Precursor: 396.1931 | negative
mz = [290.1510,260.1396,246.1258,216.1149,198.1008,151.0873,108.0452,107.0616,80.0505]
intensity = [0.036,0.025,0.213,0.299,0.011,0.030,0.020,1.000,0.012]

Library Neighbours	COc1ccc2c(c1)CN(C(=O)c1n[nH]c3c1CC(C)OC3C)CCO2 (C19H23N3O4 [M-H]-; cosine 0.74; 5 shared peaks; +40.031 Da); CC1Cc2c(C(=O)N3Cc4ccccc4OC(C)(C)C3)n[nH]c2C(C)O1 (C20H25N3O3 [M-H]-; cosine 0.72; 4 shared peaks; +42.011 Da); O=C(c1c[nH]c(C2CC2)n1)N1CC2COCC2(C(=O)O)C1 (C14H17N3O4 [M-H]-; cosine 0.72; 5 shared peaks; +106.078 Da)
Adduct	[M-H]-
Formula	C22H27N3O4
Groups	amide; benzene ring; pyrazole
Smiles	CC1Cc2c(C(=O)N3Cc4ccccc4OC4(CCOCC4)C3)n[nH]c2C(C)O1
Instrument	Bruker timsTOF Pro 2
Collision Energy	60 eV
Ccs	198.1
